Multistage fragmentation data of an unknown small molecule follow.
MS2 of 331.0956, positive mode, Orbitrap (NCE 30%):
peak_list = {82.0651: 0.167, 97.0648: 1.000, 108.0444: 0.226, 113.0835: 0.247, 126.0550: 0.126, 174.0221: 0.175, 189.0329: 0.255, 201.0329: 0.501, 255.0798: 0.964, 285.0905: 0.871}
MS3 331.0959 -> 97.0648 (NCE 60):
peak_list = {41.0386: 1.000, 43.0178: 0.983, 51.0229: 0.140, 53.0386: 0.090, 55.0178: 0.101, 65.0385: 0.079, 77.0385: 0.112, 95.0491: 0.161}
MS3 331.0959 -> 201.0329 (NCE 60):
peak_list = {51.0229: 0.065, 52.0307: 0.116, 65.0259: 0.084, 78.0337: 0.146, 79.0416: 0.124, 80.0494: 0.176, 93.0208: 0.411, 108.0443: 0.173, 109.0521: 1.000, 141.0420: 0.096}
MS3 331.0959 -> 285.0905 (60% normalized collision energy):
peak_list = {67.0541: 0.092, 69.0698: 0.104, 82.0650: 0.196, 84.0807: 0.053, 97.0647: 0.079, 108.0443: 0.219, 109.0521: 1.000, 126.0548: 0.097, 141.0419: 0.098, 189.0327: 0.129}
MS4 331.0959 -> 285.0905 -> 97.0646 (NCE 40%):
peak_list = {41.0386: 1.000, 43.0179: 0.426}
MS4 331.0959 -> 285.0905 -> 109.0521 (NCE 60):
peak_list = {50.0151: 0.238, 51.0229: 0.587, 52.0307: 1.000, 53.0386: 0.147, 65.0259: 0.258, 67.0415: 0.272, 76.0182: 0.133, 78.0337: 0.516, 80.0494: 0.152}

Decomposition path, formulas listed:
C13H19N2O6S+ -(C7H10N2O5S)-> C6H9O+
C13H19N2O6S+ -(C6H10O3)-> C7H9N2O3S+
C13H19N2O6S+ -(CH2O2)-> C12H17N2O4S+ -(C6H8N2O3S)-> C6H9O+
C13H19N2O6S+ -(CH2O2)-> C12H17N2O4S+ -(C6H10NO3S)-> C6H7NO+
Ionization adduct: [M+H]+. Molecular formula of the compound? C13H18N2O6S. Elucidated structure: C1CC(CNS(=O)(=O)c2cncc(OC)c2)(C(=O)O)CCO1.
